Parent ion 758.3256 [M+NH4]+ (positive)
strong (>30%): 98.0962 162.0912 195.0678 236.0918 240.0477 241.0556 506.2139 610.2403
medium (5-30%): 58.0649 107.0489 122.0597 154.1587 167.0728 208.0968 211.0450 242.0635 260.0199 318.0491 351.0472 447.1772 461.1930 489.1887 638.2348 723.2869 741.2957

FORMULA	C37H48N4O8S2
CLASS	Amino acids, peptides, and analogues
NAME	Odevixibat
SMILES	CCCCC1(CCCC)CN(c2ccccc2)c2cc(SC)c(OCC(=O)NC(C(=O)NC(CC)C(=O)O)c3ccc(O)cc3)cc2S(=O)(=O)N1
INSTRUMENT	Orbitrap ID-X
COLLISION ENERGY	NCE 15/20/60 merged
